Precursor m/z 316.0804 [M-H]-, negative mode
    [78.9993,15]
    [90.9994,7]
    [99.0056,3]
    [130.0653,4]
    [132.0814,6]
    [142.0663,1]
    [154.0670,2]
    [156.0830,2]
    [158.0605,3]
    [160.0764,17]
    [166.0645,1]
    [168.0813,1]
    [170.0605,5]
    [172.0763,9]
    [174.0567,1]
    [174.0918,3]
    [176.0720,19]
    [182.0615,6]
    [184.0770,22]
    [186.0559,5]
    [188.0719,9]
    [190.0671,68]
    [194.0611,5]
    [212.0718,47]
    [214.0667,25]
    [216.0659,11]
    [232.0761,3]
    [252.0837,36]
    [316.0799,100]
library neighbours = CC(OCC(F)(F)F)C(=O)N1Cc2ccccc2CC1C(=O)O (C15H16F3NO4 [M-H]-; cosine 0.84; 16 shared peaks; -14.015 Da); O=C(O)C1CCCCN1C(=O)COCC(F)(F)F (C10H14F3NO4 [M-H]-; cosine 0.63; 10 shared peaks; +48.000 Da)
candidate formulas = C14H14F3NO4 (+0.6 ppm), C10H24NO4PS2 (-2.4 ppm), C7H20ClN7OS2 (+5.5 ppm), C14H17F2NO3S (-6.4 ppm), C9H21ClN3O5P (-9.6 ppm); 57 CHNOPSFCl formulas within 10 ppm
formula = C14H14F3NO4
smiles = O=C(O)C1Cc2ccccc2CN1C(=O)COCC(F)(F)F
instrument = Bruker timsTOF Pro 2
collision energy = 20 eV
ccs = 179.5
